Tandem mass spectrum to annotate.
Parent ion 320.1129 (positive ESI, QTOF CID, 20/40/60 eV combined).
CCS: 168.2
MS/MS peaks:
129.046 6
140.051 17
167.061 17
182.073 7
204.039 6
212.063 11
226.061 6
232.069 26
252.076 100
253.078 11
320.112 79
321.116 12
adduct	[M+H]+
formula	C15H12F3N5
smiles	C(F)(F)(F)c1nc(N2CC(n3cccn3)C2)c2ccccc2n1
